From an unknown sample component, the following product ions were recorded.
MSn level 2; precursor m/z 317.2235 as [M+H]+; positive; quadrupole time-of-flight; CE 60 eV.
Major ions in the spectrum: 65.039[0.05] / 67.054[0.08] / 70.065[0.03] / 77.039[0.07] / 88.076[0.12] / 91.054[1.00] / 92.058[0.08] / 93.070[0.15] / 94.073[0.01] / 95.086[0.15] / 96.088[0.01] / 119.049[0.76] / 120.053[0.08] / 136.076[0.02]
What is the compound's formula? C19H28N2O2. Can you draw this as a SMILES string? Cc1ccc(C(=O)NCC2(N3CCOCC3)CCCCC2)cc1. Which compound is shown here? 4-methyl-N-{[1-(morpholin-4-yl)cyclohexyl]methyl}benzamide.
